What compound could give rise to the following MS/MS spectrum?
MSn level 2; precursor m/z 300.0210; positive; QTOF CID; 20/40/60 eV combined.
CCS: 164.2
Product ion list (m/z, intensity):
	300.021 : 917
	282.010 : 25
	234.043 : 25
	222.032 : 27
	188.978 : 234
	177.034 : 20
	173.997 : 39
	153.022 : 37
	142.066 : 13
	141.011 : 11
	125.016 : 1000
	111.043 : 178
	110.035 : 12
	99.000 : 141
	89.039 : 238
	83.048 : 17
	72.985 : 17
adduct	[M+H]+
diagnostic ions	125.016 = chlorobenzyl
formula	C11H10ClN3O3S
rdbe	8
groups	sulfonamide, benzene ring, aryl chloride
smiles	Cc1cc(Cl)ccc1S(=O)(=O)Nc1ccc(O)nn1
